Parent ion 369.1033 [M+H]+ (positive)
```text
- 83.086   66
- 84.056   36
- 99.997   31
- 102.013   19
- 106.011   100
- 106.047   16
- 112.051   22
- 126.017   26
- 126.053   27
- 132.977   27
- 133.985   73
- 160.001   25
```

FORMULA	C13H19F3N4OS2
SMILES	CC(Sc1nnc(NC2CCCCC2)s1)C(=O)NCC(F)(F)F
NAME	2-{[5-(cyclohexylamino)-1,3,4-thiadiazol-2-yl]sulfanyl}-N-(2,2,2-trifluoroethyl)propanamide
INSTRUMENT	Bruker timsTOF Pro 2
COLLISION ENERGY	60 eV
CCS	186.0
